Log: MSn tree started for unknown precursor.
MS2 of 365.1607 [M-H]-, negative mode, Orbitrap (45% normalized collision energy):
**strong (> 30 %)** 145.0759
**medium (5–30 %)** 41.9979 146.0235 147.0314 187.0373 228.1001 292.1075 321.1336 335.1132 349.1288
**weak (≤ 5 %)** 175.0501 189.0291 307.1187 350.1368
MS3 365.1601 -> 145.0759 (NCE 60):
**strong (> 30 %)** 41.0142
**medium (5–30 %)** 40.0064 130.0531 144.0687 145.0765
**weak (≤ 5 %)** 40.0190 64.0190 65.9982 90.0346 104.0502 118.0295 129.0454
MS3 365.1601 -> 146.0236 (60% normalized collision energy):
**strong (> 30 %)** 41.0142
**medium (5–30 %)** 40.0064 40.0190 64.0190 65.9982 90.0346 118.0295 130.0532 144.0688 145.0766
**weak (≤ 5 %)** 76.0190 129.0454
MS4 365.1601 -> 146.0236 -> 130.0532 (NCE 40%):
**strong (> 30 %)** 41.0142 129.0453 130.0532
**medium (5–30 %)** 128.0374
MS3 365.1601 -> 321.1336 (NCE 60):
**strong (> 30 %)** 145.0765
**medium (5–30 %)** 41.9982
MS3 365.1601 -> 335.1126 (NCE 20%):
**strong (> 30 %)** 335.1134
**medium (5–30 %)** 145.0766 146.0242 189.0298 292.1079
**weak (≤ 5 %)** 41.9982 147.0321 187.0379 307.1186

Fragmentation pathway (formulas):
C20H21N4O3- -(C2H4O)-> C18H17N4O2-
C20H21N4O3- -(C2H6)-> C18H15N4O3-
Formula	C20H22N4O3
Smiles	COc1ccc(Cc2n[nH]c(Nc3cc(C)cc(C)c3)nc2=O)cc1OC
